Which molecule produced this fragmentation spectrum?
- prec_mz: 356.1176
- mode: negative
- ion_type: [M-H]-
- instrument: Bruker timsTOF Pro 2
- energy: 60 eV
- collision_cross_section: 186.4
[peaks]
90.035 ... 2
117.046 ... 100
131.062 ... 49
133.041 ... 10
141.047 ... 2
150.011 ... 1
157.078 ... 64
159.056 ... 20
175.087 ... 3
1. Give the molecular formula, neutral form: C19H20ClN3O2
2. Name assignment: 4-{2-[(4-chloro-2-methylphenyl)amino]acetyl}-3,3-dimethyl-1,2,3,4-tetrahydroquinoxalin-2-one
3. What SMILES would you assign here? Cc1cc(Cl)ccc1NCC(=O)N1c2ccccc2NC(=O)C1(C)C
